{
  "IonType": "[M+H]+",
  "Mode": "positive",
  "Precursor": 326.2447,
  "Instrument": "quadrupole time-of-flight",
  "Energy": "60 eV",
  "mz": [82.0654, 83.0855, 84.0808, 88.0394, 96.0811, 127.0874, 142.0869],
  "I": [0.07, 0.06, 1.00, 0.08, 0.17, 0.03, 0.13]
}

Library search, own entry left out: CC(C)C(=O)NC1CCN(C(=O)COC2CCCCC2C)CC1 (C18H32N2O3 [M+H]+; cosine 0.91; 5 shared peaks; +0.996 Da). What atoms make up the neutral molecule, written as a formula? C17H31N3O3. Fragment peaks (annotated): 142.0869 C7H12NO2+, 96.0811 C6H10N+, 88.0394 C3H6NO2+, 84.0808 C5H10N+, 82.0654 C5H8N+. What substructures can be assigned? amide; urea; piperidine. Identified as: 1-cyclohexyl-3-{1-[2-(propan-2-yloxy)acetyl]piperidin-4-yl}urea. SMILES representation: CC(C)OCC(=O)N1CCC(NC(=O)NC2CCCCC2)CC1.
